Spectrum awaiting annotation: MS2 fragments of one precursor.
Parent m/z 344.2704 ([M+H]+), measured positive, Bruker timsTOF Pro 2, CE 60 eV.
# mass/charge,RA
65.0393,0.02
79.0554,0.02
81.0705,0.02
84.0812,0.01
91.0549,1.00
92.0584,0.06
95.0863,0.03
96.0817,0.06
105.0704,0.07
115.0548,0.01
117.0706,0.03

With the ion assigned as [M+H]+, the free molecule has mass 344.2704 - 1.0073 = 343.2631.
Got 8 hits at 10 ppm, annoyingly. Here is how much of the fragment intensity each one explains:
C18H34FN3O2 -1.1 ppm, 94%
C21H33N3O +2.2 ppm, 95%
C11H31F2N9O +3.4 ppm, 82%
C14H30FN9 +6.7 ppm, 92%
On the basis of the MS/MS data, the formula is C21H33N3O (+2.2 ppm; 7 rings and double bonds).
Interpreting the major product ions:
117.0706 C9H9+, loss of C12H25N3O
105.0704 C8H9+, loss of C13H25N3O
96.0817 C6H10N+, loss of C15H24N2O
91.0549 C7H7+, loss of C14H27N3O; benzyl/tropylium
Formula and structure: C21H33N3O; CNC(=O)CN1CCC(NC(c2ccccc2)C2CCCCC2)CC1
